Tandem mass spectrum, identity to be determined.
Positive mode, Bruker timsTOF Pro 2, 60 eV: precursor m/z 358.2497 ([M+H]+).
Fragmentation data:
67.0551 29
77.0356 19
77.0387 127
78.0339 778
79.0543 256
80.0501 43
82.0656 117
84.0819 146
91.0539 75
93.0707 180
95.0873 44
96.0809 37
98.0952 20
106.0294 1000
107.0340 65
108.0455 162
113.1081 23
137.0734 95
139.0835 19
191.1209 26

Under [M+H]+, neutral M equals 358.2497 - 1.0073 = 357.2424 Da.
Taking C21H31N3O2 from the 22 candidates at 10 ppm (+2.2 ppm error, RDBE 8).
With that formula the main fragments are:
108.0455 C6H6NO+, loss of C15H26N2O
106.0294 C6H4NO+, loss of C15H28N2O
93.0707 C7H9+, loss of C14H23N3O2
84.0819 C5H10N+, loss of C16H22N2O2
79.0543 C6H7+, loss of C15H25N3O2
78.0339 C5H4N+, loss of C16H28N2O2
77.0387 C6H5+, loss of C15H27N3O2
For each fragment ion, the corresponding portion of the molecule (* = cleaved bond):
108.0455 *C(=O)c1cccnc1
106.0294 *C(=O)c1cccnc1
84.0819 *CC1CCN(*)C1
78.0339 *c1cccnc1
Solution: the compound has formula C21H31N3O2 and SMILES CN(CC1CCN(C(=O)CCCC2CCCC2)C1)C(=O)c1cccnc1.
